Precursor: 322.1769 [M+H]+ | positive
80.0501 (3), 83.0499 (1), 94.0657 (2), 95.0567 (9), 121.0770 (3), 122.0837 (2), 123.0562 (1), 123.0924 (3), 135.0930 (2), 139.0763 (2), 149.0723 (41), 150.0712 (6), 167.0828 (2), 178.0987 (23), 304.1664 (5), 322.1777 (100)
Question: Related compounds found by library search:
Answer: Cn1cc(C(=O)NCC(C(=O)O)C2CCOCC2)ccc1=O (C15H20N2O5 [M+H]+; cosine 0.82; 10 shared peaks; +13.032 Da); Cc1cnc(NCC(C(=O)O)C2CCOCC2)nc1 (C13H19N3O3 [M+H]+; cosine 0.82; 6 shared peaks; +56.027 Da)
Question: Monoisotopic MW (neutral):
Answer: 321.1689
Question: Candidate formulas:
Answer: C9H23N9O2S (+0.3 ppm), C17H19N7 (-1.8 ppm), C16H23N3O4 (+2.4 ppm); 25 CHNOPSFCl formulas within 10 ppm
Question: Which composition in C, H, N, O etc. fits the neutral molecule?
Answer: C16H23N3O4
Question: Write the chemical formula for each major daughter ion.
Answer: 304.1664 C16H22N3O3+; 178.0987 C9H12N3O+; 149.0723 C8H9N2O+; 123.0924 C7H11N2+; 80.0501 C5H6N+
Question: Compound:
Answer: 3-[(5-cyclopropyl-1-methyl-1H-pyrazol-3-yl)formamido]-2-(oxan-4-yl)propanoic acid
Question: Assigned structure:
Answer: Cn1nc(C(=O)NCC(C(=O)O)C2CCOCC2)cc1C1CC1
Question: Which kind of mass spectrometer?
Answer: Bruker timsTOF Pro 2
Question: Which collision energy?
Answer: 20/40/60 eV combined
Question: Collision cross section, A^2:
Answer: 183.2
